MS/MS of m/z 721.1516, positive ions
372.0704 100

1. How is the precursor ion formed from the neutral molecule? [2M+Na]+
2. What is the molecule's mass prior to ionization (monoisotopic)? 349.0806
3. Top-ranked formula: C17H19NO3S2
4. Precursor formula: C34H38N2NaO6S4+
5. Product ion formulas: 372.0704 C17H19NNaO3S2+
6. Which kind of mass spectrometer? Bruker timsTOF Pro 2
7. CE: stepped 20/40/60 eV
8. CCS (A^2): 291.3
